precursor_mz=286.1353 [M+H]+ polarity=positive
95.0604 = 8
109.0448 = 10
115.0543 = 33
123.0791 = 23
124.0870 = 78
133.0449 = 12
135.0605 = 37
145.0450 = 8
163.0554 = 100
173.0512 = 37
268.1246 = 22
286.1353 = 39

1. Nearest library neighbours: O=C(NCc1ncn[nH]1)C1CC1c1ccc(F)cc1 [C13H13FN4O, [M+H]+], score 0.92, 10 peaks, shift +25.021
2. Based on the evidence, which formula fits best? C16H16FN3O
3. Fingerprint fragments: 109.0448 = fluorobenzyl
4. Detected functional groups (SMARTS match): amide, benzene ring, pyrimidine, aryl fluoride
5. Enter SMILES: Cc1cc(CNC(=O)C2CC2c2ccc(F)cc2)ncn1
6. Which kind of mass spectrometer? Orbitrap ID-X
7. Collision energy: NCE 20/30/60 merged
